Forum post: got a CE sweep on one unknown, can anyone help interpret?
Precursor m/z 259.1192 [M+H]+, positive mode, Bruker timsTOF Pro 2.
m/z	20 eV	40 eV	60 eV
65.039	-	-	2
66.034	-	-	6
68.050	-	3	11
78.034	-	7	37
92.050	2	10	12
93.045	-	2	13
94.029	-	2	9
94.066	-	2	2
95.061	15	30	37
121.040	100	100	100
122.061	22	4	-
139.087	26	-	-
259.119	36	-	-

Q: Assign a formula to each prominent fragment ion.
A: 139.087 C7H11N2O+, 122.061 C7H8NO+, 121.040 C6H5N2O+, 95.061 C5H7N2+, 93.045 C5H5N2+, 92.050 C6H6N+, 78.034 C5H4N+, 68.050 C4H6N+
Q: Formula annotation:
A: C13H14N4O2
Q: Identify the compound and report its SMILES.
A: COc1ncccc1CNC(=O)Nc1cccnc1
